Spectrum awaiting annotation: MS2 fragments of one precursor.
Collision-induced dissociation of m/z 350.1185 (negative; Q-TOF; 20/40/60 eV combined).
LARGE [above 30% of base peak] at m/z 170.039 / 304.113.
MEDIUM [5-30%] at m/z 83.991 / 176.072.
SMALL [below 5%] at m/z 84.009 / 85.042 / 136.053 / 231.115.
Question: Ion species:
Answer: [M+HCOO]-
Question: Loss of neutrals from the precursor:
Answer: CH2O2 (formic acid from the adduct) to 304.113
Question: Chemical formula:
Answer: C15H19N3O2S
Question: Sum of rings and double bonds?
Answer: 8
Question: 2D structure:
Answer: CC(NC(=O)NC(CO)Cc1ccccc1)c1nccs1
